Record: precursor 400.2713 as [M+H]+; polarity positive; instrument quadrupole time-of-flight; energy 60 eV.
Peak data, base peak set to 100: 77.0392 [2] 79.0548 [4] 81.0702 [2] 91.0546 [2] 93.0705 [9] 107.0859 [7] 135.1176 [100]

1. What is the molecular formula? C22H33N5O2
2. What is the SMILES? Cc1cc(NC(=O)CN2CCN(C(=O)C34CC5CC(CC(C5)C3)C4)CC2)n(C)n1
